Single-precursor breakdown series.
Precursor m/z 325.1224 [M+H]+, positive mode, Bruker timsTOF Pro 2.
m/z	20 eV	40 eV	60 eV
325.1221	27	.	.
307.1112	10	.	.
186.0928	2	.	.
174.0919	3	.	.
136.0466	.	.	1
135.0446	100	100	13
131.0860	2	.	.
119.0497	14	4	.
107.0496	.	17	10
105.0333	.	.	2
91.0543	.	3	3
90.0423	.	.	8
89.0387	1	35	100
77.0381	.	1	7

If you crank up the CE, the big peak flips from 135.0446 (C8H7O2+) to 89.0387 (C7H5+).
{"formula": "C15H20N2O4S", "smiles": "O=C(c1cccc(CO)c1)N1CCC(S(=O)(=O)NC2CC2)C1"}
